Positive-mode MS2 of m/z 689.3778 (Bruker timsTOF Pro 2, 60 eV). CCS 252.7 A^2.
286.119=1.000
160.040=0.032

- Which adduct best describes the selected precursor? [2M+H]+
- Best-fit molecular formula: C18H24N4O3
- Assign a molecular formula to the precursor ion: C36H49N8O6+
- 2D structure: Cc1cc(C(=O)NC(C)C)ccc1NCc1cc(=O)n(C)c(=O)n1C
